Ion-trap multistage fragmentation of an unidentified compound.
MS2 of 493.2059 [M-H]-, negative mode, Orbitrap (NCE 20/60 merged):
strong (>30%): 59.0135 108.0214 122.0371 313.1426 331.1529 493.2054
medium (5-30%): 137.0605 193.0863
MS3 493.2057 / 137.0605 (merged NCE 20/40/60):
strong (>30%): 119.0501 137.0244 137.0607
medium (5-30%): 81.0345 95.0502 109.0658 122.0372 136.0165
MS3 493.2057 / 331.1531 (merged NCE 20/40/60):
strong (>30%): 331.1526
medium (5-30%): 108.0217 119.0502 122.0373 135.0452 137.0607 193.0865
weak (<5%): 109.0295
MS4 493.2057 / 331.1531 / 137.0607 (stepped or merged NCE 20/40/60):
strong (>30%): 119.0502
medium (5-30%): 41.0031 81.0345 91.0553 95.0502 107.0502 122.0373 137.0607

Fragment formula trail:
C25H33O10-, minus C17H24O8 gives C8H9O2-
C25H33O10-, minus C6H10O5 gives C19H23O5-, minus C11H14O3 gives C8H9O2-
Determine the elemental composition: C25H34O10. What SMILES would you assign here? OCC1OC(OC(CCCCc2ccc(O)c(O)c2)CCc2ccc(O)c(O)c2)C(O)C(O)C1O. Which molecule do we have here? Rubranoside A. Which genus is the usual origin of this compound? Alnus.
